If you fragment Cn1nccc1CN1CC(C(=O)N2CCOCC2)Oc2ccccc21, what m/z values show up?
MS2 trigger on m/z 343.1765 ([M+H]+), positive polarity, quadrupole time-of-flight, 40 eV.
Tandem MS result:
strong (>30%): 95.0611 [C5H7N2+]
medium (5-30%): 146.0608 [C9H8NO+] 162.0555 [C9H8NO2+] 228.1140 [C13H14N3O+]
weak (<5%): 148.0764 [C9H10NO+] 161.0478 174.0556 [C10H8NO2+] 88.0767 [C4H10NO+] 133.0529
